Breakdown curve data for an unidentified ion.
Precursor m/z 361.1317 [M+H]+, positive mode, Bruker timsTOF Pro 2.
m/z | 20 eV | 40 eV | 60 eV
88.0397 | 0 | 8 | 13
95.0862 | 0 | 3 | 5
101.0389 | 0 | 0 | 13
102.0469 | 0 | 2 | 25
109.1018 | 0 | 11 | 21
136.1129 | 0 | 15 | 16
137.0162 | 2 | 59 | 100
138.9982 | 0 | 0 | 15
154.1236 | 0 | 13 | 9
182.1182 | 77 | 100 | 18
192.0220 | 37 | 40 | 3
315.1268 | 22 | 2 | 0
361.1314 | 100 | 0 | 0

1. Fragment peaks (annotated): 315.1268 C18H20ClN2O+, 192.0220 C10H7ClNO+, 182.1182 C10H16NO2+, 154.1236 C9H16NO+, 136.1129 C9H14N+, 109.1018 C8H13+, 88.0397 C3H6NO2+
2. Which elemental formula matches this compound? C19H21ClN2O3
3. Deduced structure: C1C2CCCCC2N(Cc2ncc(-c3cccc(Cl)c3)o2)C1C(=O)O
